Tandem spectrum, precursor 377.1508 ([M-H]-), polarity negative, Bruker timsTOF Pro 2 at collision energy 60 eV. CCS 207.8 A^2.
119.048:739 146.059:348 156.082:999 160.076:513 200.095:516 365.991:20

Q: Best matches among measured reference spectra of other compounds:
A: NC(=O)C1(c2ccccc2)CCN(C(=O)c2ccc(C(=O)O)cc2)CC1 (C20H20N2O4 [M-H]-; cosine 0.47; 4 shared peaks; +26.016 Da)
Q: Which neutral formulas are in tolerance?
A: C22H22N2O4 (+0.3 ppm), C20H27O5P (-4.1 ppm), C14H27Cl2F3N4 (+4.2 ppm), C15H19FN8O3 (+4.4 ppm), C21H25F2O2P (+5.4 ppm); 99 CHNOPSFCl formulas within 10 ppm
Q: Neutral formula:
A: C22H22N2O4
Q: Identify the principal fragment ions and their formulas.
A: 160.076 C10H10NO-, 156.082 C11H10N-, 119.048 C8H7O-
Q: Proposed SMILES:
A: CCc1cccc2c(CC(=O)NC(C(=O)O)c3ccc4c(c3)CCO4)c[nH]c12
